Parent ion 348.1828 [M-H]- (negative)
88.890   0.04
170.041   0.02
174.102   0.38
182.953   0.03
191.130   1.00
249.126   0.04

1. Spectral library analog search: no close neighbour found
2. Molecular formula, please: C20H23N5O
3. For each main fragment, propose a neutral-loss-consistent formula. 191.130 C10H15N4-, 174.102 C10H12N3-
4. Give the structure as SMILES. Cc1ccc2cc(C(=O)N3CCC(c4n[nH]c(C5CC5)n4)CC3)[nH]c2c1
5. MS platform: Bruker timsTOF Pro 2
6. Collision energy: 60 eV
7. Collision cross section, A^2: 214.6
